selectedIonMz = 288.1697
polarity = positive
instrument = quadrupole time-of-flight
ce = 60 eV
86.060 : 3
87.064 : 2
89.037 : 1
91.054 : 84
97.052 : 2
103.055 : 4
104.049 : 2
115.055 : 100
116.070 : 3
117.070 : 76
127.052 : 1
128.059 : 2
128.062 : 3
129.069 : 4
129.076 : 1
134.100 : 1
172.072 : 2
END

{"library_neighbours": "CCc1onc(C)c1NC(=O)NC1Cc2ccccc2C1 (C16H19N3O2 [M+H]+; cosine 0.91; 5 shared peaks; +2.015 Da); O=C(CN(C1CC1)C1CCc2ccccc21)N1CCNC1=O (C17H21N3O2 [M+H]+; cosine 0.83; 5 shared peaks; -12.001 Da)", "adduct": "[M+H]+", "neutral_mass": "287.1634", "candidate_formulas": "C16H21N3O2 (-3.3 ppm), C7H23FN7O2P (-3.7 ppm), C8H23ClFN7O (-4.3 ppm), C8H22FN5O5 (+6.7 ppm), C14H26NO3P (-9.1 ppm); 15 CHNOPSFCl formulas within 10 ppm", "formula": "C16H21N3O2", "fragments": "117.070 C9H9+; 115.055 C9H7+; 91.054 C7H7+", "rdbe": "8", "smiles": "Cc1noc(C)c1N(C)C(=O)CCC(N)c1ccccc1"}
